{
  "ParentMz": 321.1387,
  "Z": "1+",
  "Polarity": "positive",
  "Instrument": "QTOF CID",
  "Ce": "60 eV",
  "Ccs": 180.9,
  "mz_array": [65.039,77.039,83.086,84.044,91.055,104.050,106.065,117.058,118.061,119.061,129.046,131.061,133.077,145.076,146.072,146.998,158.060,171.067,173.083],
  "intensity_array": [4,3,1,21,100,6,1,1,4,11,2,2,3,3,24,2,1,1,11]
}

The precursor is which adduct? [M+H]+. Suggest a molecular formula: C15H20N4O2S. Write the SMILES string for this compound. Cc1cccc(S(=O)(=O)Nc2ncn(C3CCCCC3)n2)c1.
